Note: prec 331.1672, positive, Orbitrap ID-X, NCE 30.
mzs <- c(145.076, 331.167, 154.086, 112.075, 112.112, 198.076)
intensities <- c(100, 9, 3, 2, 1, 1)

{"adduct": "[M+H]+", "neutral_mass": "330.1613", "candidate_formulas": "C10H27ClN6O2S (-1.7 ppm), C19H18N6 (+1.9 ppm), C15H26N2O4S (-4.3 ppm); 25 CHNOPSFCl formulas within 5 ppm", "formula": "C15H26N2O4S", "groups": "amide; sulfone; piperidine", "smiles": "CC(=O)N1CCCC(C(=O)N2CCC(C)(C)S(=O)(=O)CC2)C1"}
